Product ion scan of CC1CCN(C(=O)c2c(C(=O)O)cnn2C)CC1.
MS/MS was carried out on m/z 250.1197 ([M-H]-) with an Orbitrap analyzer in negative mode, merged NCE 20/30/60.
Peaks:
mz,intensity,formula
54.0344,41,C3H4N-
67.0297,3,C3H3N2-
81.0454,41,C4H5N2-
108.0451,13,C6H6NO-
124.0765,100,C7H10NO-
125.0355,2,C5H5N2O2-
206.1301,62,C11H16N3O-
250.1202,13,C12H16N3O3-
